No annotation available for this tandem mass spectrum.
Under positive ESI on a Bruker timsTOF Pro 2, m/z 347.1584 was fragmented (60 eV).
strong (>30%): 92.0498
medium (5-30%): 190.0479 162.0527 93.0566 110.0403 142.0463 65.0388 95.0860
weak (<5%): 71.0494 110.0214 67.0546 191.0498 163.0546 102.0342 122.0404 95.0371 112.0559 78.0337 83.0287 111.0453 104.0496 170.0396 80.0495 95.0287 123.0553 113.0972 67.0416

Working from [M+H]+: M = 347.1584 - 1.0073 = 346.1511 Da.
Mass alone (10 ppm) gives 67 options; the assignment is C16H21F3N2O3, error +2.0 ppm, RDBE 6.
Peak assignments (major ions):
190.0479 C8H7F3NO+, loss of C8H15NO2
162.0527 C7H7F3N+, loss of C9H15NO3
142.0463 C7H6F2N+, loss of C9H16FNO3
95.0860 C7H11+, loss of C9H11F3N2O3
92.0498 C6H6N+, loss of C10H16F3NO3
71.0494 C4H7O+, loss of C12H15F3N2O2
67.0546 C5H7+, loss of C11H15F3N2O3
65.0388 C5H5+, loss of C11H17F3N2O3
Fragment-to-structure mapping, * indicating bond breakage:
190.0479 *Cc1cccnc1OCC(F)(F)F
92.0498 *Cc1cccnc1*
71.0494 *COC(*)CC
Hence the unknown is CCC1OCCCC1C(=O)NCc1cccnc1OCC(F)(F)F, corresponding to C16H21F3N2O3.
